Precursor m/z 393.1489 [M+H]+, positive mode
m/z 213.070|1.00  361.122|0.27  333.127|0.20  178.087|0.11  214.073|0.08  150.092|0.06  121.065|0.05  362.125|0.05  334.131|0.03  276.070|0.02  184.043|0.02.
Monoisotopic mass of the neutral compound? 392.1406. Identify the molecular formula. C19H24N2O5S. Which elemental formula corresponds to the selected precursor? C19H25N2O5S+. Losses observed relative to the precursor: CH4O (methanol) to 361.122. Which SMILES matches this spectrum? c1ccc(OC)cc1C(OC)C(=O)N(C)C(C)c1cccc(S(N)(=O)=O)c1. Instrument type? Bruker timsTOF Pro 2. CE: 20 eV. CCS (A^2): 269.6.
